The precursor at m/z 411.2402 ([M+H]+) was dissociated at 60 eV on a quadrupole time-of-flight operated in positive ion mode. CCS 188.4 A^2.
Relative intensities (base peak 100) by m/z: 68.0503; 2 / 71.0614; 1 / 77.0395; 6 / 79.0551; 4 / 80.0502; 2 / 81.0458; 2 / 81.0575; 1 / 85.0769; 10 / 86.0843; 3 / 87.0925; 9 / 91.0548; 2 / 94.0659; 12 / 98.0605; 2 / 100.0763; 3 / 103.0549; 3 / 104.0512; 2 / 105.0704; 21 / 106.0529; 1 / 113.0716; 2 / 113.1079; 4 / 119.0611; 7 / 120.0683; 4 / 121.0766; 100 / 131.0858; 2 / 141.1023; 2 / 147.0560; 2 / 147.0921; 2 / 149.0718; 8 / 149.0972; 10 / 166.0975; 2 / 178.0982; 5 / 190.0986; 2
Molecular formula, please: C23H30N4O3. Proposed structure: c1(C)ccc(OC(C)C(=O)N2CCN(C(=O)C3CCc4[nH]ncc4C3)CC2)c(C)c1. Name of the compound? 2-(2,4-dimethylphenoxy)-1-[4-(4,5,6,7-tetrahydro-1H-indazole-5-carbonyl)piperazin-1-yl]propan-1-one.
